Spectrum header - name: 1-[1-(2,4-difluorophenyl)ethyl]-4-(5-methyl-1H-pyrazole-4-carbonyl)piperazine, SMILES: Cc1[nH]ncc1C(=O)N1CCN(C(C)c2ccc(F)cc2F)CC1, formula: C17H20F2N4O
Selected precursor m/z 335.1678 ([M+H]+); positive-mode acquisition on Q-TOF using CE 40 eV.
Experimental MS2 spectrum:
|peak_mz|rel_int (%)|
|:-:|:-:|
|87.0927|22|
|101.0391|16|
|109.0403|42|
|121.0455|28|
|141.0517|100|
Ion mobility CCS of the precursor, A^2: 180.5
